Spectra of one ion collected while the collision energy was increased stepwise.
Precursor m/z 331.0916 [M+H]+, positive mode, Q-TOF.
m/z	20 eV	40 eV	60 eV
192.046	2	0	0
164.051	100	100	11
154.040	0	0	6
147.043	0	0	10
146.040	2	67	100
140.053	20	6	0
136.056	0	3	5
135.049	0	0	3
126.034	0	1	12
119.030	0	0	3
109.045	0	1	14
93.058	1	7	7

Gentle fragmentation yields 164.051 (C9H7FNO+) as the main ion, while stronger fragmentation makes 146.040 (C9H5FN+) the main ion.
fragments: 164.051 C9H7FNO+; 146.040 C9H5FN+; 126.034 C9H4N+; 109.045 C7H6F+
formula: C17H15FN2O2S
smiles: CSc1ccccc1NC(=O)C1CC(=O)Nc2cc(F)ccc21
